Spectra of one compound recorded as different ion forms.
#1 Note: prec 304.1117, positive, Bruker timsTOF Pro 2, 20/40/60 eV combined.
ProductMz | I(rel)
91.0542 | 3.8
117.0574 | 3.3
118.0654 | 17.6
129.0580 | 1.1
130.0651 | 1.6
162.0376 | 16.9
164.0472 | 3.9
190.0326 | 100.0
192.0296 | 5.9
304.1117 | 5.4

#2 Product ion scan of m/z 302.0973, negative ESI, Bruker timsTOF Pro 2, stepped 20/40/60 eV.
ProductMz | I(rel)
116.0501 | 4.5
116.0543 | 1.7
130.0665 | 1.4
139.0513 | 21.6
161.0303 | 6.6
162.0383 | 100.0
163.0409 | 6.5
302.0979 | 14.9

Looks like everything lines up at 303.1044 from 304.1117 as [M+H]+; 303.1046 from 302.0973 as [M-H]- neutral.
{"formula": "C15H17N3O2S", "fragments": "from the [M-H]- precursor, 162.0383 C9H8NS-; 161.0303 C9H7NS-; 139.0513 C6H7N2O2-", "smiles": "Cc1ccnc2sc(C(=O)NCC3CCC(=O)N3)c(C)c12"}
